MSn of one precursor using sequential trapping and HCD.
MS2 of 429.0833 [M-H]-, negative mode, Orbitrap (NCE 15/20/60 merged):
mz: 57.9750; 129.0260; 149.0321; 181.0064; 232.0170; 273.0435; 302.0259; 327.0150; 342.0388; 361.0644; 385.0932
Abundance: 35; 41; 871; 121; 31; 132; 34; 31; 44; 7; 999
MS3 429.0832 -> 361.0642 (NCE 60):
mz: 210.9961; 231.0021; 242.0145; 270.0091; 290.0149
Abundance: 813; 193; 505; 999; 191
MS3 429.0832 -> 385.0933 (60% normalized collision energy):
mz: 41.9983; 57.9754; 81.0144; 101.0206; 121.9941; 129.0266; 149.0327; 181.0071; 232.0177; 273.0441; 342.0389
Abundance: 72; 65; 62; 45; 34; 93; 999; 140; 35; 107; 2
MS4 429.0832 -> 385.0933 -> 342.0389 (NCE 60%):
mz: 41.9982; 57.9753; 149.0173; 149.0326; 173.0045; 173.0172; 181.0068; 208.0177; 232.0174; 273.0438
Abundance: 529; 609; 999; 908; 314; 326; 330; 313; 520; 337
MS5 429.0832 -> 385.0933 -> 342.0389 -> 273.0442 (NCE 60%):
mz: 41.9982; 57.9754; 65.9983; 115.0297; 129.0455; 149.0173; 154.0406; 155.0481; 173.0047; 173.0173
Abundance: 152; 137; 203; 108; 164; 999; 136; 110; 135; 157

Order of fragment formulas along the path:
C17H16F3N4O4S- -(CO2)-> C16H16F3N4O2S-
Q: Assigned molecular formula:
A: C17H17F3N4O4S
Q: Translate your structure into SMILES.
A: Cc1[nH]nc(C(F)(F)F)c1Cc1sc2c(c1C(=O)O)c(=O)n(C)c(=O)n2C(C)C
